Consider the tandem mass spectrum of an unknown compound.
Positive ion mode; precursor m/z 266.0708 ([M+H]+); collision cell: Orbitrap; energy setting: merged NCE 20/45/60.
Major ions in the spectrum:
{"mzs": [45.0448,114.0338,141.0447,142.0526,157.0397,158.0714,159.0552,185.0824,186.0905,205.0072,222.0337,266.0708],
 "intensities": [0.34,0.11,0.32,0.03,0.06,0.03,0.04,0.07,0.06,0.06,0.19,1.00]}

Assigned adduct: [M+H]+. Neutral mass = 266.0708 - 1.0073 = 265.0635 Da.
Within 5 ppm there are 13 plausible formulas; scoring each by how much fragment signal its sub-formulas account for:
C10H11N5O2S +0.7 ppm, 100%
C8H13FN3O4P +2.8 ppm, 80%
C7H12FN5O3S -3.6 ppm, 90%
Consensus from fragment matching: C10H11N5O2S (+0.7 ppm error, RDBE 8).
The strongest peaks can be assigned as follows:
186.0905 C10H10N4+, loss of H2NO2S
185.0824 C10H9N4+, loss of H3NO2S
Fragment-to-structure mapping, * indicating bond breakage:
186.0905 *c1ccc(Nc2cc(N)ncn2)cc1
185.0824 *c1ccc(Nc2cc(N)ncn2)cc1
What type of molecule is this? Benzene and substituted derivatives / Benzenesulfonamides
Matched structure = 4-[(6-AMINO-4-PYRIMIDINYL)AMINO]BENZENESULFONAMIDE, C10H11N5O2S, Nc1cc(Nc2ccc(S(N)(=O)=O)cc2)ncn1
